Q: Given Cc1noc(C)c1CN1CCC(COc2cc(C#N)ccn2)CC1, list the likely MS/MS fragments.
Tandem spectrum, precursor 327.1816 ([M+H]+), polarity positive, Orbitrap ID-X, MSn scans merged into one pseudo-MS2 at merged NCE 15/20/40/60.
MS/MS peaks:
DOMINANT [>30%]: 68.0493,98.0963,110.0599,207.1492. INTERMEDIATE [5-30%]: 43.0178,327.1807.
